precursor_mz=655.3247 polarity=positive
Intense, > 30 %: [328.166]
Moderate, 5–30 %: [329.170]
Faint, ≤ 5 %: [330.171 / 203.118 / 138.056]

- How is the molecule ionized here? [2M+H]+
- Which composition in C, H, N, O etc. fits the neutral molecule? C18H21N3O3
- What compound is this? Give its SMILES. N1(c2ccccc2)CCC(N(C)Cc2ccc(C(=O)NC)o2)C1=O
- MS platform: Bruker timsTOF Pro 2
- Which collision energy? 20 eV
- CCS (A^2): 248.5
